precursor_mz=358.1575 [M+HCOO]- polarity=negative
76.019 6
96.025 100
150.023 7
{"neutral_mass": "313.1590", "formula": "C18H20FN3O", "fragments": "150.023 C7H3FN2O-; 96.025 C5H3FN-; 76.019 C5H2N-", "smiles": "CC(NC(=O)NCC1CC1c1ccccc1)c1cncc(F)c1", "instrument": "Bruker timsTOF Pro 2", "collision_energy": "60 eV", "ccs": "187.8"}
